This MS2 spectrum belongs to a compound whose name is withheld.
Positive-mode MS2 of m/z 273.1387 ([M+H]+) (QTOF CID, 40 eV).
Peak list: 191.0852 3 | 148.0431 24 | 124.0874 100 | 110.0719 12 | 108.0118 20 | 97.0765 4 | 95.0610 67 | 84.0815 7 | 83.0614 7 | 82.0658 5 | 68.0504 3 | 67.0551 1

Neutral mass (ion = [M+H]+): 273.1387 - 1.0073 = 272.1314 Da.
formula_candidates=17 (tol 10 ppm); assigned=C11H20N4O2S; error=+2.7 ppm; rdbe=4
Top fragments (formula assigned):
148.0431 C5H10NO2S+, loss of C6H11N3
124.0874 C6H10N3+, loss of C5H11NO2S
110.0719 C5H8N3+, loss of C6H13NO2S
108.0118 C2H6NO2S+, loss of C9H15N3
95.0610 C5H7N2+, loss of C6H14N2O2S
84.0815 C5H10N+, loss of C6H11N3O2S
83.0614 C4H7N2+, loss of C7H14N2O2S
Best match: C(c1cnn(C)c1)N(C)S(=O)(=O)N1CCC(C)C1 [C11H20N4O2S]
